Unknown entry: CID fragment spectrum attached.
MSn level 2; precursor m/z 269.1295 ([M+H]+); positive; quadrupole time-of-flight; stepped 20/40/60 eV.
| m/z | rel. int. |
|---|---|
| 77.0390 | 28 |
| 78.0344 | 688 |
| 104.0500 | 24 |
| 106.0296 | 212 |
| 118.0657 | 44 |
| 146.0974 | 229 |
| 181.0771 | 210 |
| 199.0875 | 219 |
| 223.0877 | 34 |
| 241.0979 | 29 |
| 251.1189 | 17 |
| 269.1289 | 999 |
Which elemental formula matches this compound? C16H16N2O2
Identify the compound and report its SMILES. O=C(c1ccccn1)N(c1ccccc1)C1CCOC1
